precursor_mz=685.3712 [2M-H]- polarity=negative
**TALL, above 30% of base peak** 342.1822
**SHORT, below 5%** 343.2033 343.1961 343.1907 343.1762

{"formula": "C19H25N3O3", "fragments": "342.1822 C19H24N3O3-", "instrument": "Bruker timsTOF Pro 2", "collision_energy": "40 eV", "ccs": "276.8"}
